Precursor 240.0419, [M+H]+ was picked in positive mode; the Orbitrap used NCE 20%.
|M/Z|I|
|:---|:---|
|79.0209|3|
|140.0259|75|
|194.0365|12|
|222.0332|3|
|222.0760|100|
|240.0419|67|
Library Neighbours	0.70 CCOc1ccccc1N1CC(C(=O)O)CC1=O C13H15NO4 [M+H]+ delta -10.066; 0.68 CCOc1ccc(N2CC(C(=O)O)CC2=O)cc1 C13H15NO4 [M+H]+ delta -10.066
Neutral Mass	239.0349
Formula	C11H10ClNO3
Groups	carboxylic acid, lactam, benzene ring, aryl chloride
Smiles	O=C(O)C1CC(=O)N(c2cccc(Cl)c2)C1
Name	1-(3-chlorophenyl)-5-oxopyrrolidine-3-carboxylic acid
